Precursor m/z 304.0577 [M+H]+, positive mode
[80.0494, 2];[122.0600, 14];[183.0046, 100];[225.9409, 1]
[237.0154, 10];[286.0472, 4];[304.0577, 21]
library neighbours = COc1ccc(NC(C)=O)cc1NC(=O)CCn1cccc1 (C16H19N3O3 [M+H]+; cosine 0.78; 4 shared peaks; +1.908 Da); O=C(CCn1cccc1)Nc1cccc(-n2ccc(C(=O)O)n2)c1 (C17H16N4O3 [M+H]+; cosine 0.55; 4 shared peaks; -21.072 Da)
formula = C14H13N3OS2
smiles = O=C(CCn1cccc1)Nc1nc(-c2cccs2)cs1
instrument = Orbitrap ID-X
collision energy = NCE 15
